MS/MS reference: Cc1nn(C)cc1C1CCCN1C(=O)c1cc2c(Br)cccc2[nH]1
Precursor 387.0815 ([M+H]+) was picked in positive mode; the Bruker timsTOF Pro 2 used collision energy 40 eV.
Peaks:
strong (>30%): 221.9552 [C9H5BrNO+]
medium (5-30%): 97.0766 [C5H9N2+] 149.1079 [C9H13N2+] 166.1345 [C9H16N3+] 193.9605 [C8H5BrN+]
weak (<5%): 70.0656 [C4H8N+] 166.9488
Ion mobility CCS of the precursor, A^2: 192.4
